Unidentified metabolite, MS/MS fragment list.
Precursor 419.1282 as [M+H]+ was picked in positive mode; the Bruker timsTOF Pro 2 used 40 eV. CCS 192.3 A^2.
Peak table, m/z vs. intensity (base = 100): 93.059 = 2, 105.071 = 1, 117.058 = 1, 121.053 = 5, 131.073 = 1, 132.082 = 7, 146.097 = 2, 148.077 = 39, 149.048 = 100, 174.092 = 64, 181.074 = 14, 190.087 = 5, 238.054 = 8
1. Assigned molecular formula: C20H22N2O6S
2. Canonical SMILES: COC(=O)c1ccc(C)c(NS(=O)(=O)c2ccc3c(c2)CC(C)N3C(C)=O)c1O
